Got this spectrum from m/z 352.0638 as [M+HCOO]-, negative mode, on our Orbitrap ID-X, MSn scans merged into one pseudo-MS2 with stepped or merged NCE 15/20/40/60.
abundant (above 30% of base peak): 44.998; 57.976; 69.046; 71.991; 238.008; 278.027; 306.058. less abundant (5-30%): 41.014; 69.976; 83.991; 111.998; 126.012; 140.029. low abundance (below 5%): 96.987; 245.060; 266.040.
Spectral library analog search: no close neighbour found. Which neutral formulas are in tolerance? C15H11F2NO4 (-0.1 ppm), C13H14ClN5S (-0.8 ppm), C9H12F2N5O3P (+3.3 ppm), C10H11F6NO3 (+4.2 ppm); 35 CHNOPSFCl formulas within 5 ppm. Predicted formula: C13H14ClN5S. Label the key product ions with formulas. 306.058 C13H13ClN5S-, 278.027 C11H9ClN5S-, 126.012 C6H5ClN-, 71.991 C2H2NS-, 69.976 C2NS-. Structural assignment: c1cc(Cl)ccc1NCc1nnc(SCC#N)n1CC.
